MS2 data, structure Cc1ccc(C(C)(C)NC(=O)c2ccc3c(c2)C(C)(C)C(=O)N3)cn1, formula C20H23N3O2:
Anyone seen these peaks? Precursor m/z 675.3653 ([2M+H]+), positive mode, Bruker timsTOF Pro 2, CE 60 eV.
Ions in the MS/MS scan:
# large (over 30%)
338.1868
# medium (5 to 30%)
94.0658; 134.0963
# small (up to 5%)
217.1336
Collision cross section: 263.9
